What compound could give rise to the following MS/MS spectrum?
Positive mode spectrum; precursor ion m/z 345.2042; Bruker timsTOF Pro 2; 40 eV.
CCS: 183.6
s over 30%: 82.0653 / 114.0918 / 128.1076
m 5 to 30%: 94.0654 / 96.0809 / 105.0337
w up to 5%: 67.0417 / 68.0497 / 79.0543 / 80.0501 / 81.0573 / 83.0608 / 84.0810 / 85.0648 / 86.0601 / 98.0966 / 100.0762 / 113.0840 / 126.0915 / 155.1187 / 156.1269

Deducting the [M+H]+ adduct from the precursor gives 345.2042 - 1.0073 = 344.1969 Da.
formula_candidates=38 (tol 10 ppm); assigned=C17H24N6O2; error=+2.5 ppm; rdbe=9
Identify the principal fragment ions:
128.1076 C7H14NO+, loss of C10H11N5O
114.0918 C6H12NO+, loss of C11H13N5O
96.0809 C6H10N+, loss of C11H15N5O2
94.0654 C6H8N+, loss of C11H17N5O2
85.0648 C5H9O+, loss of C12H16N6O
83.0608 C4H7N2+, loss of C13H18N4O2
82.0653 C5H8N+, loss of C12H17N5O2
81.0573 C5H7N+, loss of C12H18N5O2
Assign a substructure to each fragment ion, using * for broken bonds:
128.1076 *CC1CC(OC)CN1C
114.0918 *C1CC(OC)CN1C
96.0809 *CC1CC(*)CN1C
94.0654 *CC1CC(*)CN1C
Final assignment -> N-{[(2S,4S)-4-methoxy-1-methylpyrrolidin-2-yl]methyl}-N-methyl-2-(5-phenyl-2H-1,2,3,4-tetrazol-2-yl)acetamide, C17H24N6O2, COC1CC(CN(C)C(=O)Cn2nnc(-c3ccccc3)n2)N(C)C1
